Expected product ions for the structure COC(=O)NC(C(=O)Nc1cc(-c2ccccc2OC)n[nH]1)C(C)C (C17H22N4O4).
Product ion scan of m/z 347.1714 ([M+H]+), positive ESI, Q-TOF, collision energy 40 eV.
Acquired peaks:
86.096 5 C5H12N+
87.081 5 C5H11O+
98.060 18 C5H8NO+
130.087 23 C6H12NO2+
148.076 3
175.075 32
190.098 100 C10H12N3O+
216.077 5 C11H10N3O2+
